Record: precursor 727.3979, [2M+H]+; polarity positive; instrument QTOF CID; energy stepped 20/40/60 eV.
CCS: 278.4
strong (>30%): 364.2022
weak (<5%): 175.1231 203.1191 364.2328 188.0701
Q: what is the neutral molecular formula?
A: C22H25N3O2
Q: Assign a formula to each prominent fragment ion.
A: 364.2022 C22H26N3O2+, 175.1231 C11H15N2+
Q: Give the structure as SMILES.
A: CC1(C)C(=O)Nc2ccc(C(=O)N3CCCCCC3c3ccncc3)cc21
